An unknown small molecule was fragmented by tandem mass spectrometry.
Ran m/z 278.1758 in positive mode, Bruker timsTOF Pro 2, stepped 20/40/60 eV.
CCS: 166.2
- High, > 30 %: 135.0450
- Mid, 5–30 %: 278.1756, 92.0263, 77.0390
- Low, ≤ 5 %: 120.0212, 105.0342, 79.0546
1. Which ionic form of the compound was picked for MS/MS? [M+H]+
2. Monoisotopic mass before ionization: 277.1678
3. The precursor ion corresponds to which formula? C16H24NO3+
4. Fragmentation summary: 135.0450 C8H7O2+, 92.0263 C6H4O+, 77.0390 C6H5+
5. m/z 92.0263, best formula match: C6H4O+
6. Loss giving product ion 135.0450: C8H17NO
7. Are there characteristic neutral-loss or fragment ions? 135.0450 = methylenedioxybenzyl or methoxybenzoyl; 77.0390 = phenyl
8. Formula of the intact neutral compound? C16H23NO3
9. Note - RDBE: 6
10. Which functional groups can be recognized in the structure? amide, methoxy, benzene ring, piperidine
11. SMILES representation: O(CC)CC1CCN(C(=O)c2ccccc2OC)CC1
